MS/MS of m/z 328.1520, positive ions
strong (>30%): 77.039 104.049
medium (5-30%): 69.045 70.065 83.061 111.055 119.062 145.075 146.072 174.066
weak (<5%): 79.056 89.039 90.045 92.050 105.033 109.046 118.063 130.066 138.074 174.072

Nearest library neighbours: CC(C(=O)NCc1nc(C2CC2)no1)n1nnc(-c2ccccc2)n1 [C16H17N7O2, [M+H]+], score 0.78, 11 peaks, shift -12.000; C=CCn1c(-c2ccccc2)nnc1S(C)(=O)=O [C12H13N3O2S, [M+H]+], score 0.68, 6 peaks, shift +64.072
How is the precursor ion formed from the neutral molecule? [M+H]+
Neutral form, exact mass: 327.1444
Formulas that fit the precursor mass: C15H17N7O2 (+1.1 ppm), C12H18FN7O3 (-2.4 ppm), C11H25N3O6S (-5.1 ppm), C12H23F2N3O3S (+5.8 ppm), C9H22ClN7O4 (+7.8 ppm); 41 CHNOPSFCl formulas within 10 ppm
Molecular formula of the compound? C15H17N7O2
Are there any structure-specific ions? 77.039 = phenyl
What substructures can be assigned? amide, benzene ring
Connectivity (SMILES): Cc1noc(C(C)NC(=O)C(C)n2nnc(-c3ccccc3)n2)n1
Which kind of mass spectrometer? Bruker timsTOF Pro 2
CE: 60 eV
Collision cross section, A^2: 177.3
